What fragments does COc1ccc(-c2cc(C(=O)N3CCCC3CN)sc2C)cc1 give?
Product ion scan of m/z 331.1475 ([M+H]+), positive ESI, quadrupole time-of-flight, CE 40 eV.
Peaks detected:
146.0736 (4), 159.0813 (10), 188.0296 (3), 203.0535 (8), 216.0246 (3), 231.0481 (100), 299.0984 (5), 314.1216 (23)
Ion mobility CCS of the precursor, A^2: 187.6
